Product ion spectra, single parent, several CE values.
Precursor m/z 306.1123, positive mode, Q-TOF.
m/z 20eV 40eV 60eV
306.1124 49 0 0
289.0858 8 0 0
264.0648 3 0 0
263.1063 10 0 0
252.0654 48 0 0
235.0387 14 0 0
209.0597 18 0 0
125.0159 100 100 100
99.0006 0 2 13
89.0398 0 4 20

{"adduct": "[M+H]+", "fragments": "252.0654 C10H11ClN5O+; 235.0387 C10H8ClN4O+; 209.0597 C9H10ClN4+; 125.0159 C7H6Cl+; 89.0398 C7H5+", "formula": "C14H16ClN5O", "smiles": "O=C(NCC1CC1)Nc1ncn(Cc2ccc(Cl)cc2)n1"}
